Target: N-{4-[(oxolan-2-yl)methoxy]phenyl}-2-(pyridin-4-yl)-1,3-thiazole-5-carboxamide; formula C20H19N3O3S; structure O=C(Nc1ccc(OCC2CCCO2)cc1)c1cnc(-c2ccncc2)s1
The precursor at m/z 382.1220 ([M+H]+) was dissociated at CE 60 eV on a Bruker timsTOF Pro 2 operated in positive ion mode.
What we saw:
SHORT, ≤ 5 %: 189.013
MEDIUM, 5–30 %: 161.017, 162.025, 163.033
TALL, > 30 %: 105.045
